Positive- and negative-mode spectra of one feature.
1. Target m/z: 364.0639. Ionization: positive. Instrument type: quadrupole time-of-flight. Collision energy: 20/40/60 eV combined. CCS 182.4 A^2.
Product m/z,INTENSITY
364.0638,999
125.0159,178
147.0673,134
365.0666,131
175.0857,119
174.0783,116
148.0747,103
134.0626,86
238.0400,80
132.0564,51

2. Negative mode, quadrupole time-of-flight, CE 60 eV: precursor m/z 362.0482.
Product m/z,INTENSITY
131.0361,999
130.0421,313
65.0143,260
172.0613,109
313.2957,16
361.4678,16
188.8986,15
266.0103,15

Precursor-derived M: 363.0566 from 364.0639 as [M+H]+, 363.0555 from 362.0482 as [M-H]-.
{"formula": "C15H14ClN5O2S", "fragments": "from the [M-H]- precursor, 65.0143 C3HN2-", "smiles": "n1ccc(-c2cnn(C)c2)nc1NS(=O)(=O)c1ccc(C)cc1Cl"}
